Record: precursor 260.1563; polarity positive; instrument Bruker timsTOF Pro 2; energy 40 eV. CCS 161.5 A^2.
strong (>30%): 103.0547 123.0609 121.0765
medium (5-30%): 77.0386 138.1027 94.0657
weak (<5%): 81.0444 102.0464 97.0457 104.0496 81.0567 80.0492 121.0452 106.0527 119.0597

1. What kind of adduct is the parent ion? [M+H]+
2. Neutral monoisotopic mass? 259.1485
3. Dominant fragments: 123.0609 C8H8F+, 121.0765 C7H9N2+, 103.0547 C8H7+
4. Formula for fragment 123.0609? C8H8F+
5. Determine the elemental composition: C15H18FN3
6. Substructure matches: secondary amine, benzene ring, pyrazole, aryl fluoride
7. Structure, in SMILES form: CC(NC1CCc2[nH]ncc2C1)c1cccc(F)c1
